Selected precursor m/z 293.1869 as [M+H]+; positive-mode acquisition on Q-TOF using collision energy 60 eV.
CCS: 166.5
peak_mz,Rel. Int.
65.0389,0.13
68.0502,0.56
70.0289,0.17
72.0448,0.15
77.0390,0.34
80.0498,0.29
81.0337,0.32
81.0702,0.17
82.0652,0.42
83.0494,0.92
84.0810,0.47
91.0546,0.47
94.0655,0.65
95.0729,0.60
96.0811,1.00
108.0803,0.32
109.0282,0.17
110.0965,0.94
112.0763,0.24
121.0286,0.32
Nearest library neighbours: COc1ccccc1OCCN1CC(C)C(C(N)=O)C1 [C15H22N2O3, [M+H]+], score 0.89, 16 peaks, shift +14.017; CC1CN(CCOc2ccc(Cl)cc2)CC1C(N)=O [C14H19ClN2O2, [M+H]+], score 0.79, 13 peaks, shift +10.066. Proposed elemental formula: C16H24N2O3. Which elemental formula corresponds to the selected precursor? C16H25N2O3+. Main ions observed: 110.0965 C7H12N+, 96.0811 C6H10N+, 95.0729 C6H9N+, 94.0655 C6H8N+, 91.0546 C7H7+, 84.0810 C5H10N+, 83.0494 C5H7O+, 68.0502 C4H6N+. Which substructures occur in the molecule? amide, tertiary amine, benzene ring, pyrrolidine. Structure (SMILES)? C1(C)CN(CCOc2ccccc2OCC)CC1C(N)=O. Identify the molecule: (3S,4S)-1-[2-(2-ethoxyphenoxy)ethyl]-4-methylpyrrolidine-3-carboxamide.
